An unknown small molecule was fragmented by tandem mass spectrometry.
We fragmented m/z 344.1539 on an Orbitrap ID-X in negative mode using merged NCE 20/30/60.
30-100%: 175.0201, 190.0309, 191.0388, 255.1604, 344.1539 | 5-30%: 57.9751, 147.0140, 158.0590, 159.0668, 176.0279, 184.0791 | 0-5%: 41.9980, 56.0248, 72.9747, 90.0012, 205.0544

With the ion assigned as [M-H]-, the free molecule has mass 344.1539 + 1.0073 = 345.1612.
5 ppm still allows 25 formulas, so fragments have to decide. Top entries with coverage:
C14H21F2N5O3 -0.2 ppm, 55%
C12H23F4N5S +0.4 ppm, 71%
C13H28FNO6S -2.8 ppm, 64%
C17H23N5OS -3.3 ppm, 100%
C10H28N5O4PS +3.5 ppm, 68%
No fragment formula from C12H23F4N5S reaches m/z 72.9747, yet C17H23N5OS explains it as C2HOS-.
Fragments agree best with C17H23N5OS, which has 9 rings plus double bonds and a -3.3 ppm error.
Product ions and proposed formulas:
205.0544 C9H9N4S-, loss of C8H13NO
191.0388 C8H7N4S-, loss of C9H15NO
184.0791 C9H14NOS-, loss of C8H8N4
176.0279 C8H6N3S-, loss of C9H16N2O
159.0668 C8H7N4-, loss of C9H15NOS
158.0590 C8H6N4-, loss of C9H16NOS
72.9747 C2HOS-, loss of C15H21N5
57.9751 CNS-, loss of C16H22N4O
Fragment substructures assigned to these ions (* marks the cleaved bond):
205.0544 *CSc1nnc(-c2ccccc2)n1N
191.0388 *Sc1nnc(-c2ccccc2)n1N
184.0791 *SCC(=O)NC1CCCCC1C
176.0279 *Sc1nnc(-c2ccccc2)n1*
So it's CC1CCCCC1NC(=O)CSc1nnc(-c2ccccc2)n1N, which fits C17H23N5OS.
